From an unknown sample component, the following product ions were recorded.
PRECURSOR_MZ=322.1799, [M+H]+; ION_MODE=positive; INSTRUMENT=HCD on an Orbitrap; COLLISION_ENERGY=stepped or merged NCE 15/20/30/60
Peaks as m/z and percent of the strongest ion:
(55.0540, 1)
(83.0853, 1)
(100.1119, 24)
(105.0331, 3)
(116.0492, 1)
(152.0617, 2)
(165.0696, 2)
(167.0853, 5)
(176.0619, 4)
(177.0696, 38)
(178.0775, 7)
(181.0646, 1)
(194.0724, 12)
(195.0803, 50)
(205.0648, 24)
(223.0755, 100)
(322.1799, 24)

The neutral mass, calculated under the [M+H]+ assumption, is 322.1799 - 1.0073 = 321.1726 Da.
Accurate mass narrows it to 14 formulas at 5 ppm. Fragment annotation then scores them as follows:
C13H24F5NO2 -0.3 ppm, 69%
C21H23NO2 -0.8 ppm, 100%
C12H25FN5O2P -1.1 ppm, 89%
C13H25ClFN5O -1.7 ppm, 73%
Most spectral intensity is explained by C21H23NO2; it sits at -0.8 ppm with RDBE 11.
Given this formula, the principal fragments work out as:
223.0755 C15H11O2+, loss of C6H13N
205.0648 C15H9O+, loss of C6H15NO
195.0803 C14H11O+, loss of C7H13NO
177.0696 C14H9+, loss of C7H15NO2
100.1119 C6H14N+, loss of C15H10O2
Substructure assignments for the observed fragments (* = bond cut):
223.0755 *C(=O)c1ccccc1C(*)(O)Cc1ccccc1
195.0803 *c1ccccc1C(*)(O)Cc1ccccc1
100.1119 *N(*)C1CCCCC1
With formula C21H23NO2, the structure that explains the spectrum is O=C1c2ccccc2C(O)(Cc2ccccc2)N1C1CCCCC1.
Alternative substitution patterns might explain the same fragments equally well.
